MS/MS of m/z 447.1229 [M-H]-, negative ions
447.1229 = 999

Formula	C24H21ClN4O3
Instrument	Orbitrap ID-X
Collision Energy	NCE 20
